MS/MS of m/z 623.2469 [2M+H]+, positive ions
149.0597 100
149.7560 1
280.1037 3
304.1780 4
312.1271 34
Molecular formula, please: C15H21NO4S
Interpreted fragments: 312.1271 C15H22NO4S+; 149.0597 C9H9O2+
What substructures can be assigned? amide, sulfone, methoxy, benzene ring
What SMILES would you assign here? C1CS(=O)(=O)CCN(C(=O)c2ccc(COC)cc2)C1C
Instrument: Bruker timsTOF Pro 2
CE: 40 eV
Collision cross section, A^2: 238.1
